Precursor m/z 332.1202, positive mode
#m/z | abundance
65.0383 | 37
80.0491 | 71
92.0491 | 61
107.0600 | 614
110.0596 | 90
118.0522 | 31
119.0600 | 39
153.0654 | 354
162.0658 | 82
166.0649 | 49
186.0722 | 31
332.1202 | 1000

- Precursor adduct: [M+H]+
- What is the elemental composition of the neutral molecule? C17H15F2N3O2
- Precursor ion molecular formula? C17H16F2N3O2+
- Can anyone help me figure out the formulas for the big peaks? 186.0722 C9H10F2NO+; 162.0658 C8H8N3O+; 119.0600 C7H7N2+; 118.0522 C7H6N2+; 65.0383 C5H5+
- Which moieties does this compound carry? amide; benzene ring; pyridine; imidazole
- 2D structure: CC(NC(=O)c1ccc2cncn2c1)c1cccc(OC(F)F)c1
- Instrument: Orbitrap ID-X
- Which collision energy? merged NCE 15/20/60
